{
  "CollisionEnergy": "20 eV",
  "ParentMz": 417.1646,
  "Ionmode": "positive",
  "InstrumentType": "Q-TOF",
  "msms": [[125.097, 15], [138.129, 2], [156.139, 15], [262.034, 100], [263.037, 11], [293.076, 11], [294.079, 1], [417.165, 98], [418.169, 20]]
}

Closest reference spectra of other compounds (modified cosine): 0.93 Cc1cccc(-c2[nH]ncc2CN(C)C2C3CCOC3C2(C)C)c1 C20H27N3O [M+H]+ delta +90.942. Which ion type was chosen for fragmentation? [M+H]+. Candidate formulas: C22H25FN2O3S (+0.8 ppm), C25H21F5 (+2.4 ppm), C9H25ClF4N10S (-8.6 ppm); 168 CHNOPSFCl formulas within 10 ppm. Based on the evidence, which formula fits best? C22H25FN2O3S. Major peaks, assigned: 293.076 C14H14FN2O2S+, 262.034 C13H9FNO2S+, 156.139 C9H18NO+, 125.097 C8H13O+. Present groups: amide, benzene ring, thiophene, aryl fluoride. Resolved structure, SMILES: Cc1cc(NC(=O)c2cccc(F)c2)sc1C(=O)N(C)C1C2CCOC2C1(C)C.
